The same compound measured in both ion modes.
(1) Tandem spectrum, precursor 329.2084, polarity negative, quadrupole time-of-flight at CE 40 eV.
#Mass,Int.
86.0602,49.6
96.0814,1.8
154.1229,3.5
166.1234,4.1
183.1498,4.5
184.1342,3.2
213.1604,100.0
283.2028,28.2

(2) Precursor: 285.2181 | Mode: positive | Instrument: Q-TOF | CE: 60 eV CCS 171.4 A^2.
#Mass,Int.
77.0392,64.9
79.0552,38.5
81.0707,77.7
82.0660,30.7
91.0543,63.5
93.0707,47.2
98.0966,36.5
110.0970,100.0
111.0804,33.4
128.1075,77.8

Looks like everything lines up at 284.2102 from 329.2084 as [M+HCOO]-; 284.2108 from 285.2181 as [M+H]+ neutral.
Question: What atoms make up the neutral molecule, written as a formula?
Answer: C15H28N2O3
Question: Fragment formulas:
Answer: from the [M+HCOO]- precursor, 283.2028 C15H27N2O3-; 213.1604 C11H21N2O2-; 183.1498 C10H19N2O-; 166.1234 C10H16NO-; 86.0602 C4H8NO-
Question: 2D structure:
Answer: CCCC(=O)NCC1(CNC(=O)CCC)CCOCC1
Question: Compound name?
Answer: N-{[4-(butanamidomethyl)oxan-4-yl]methyl}butanamide
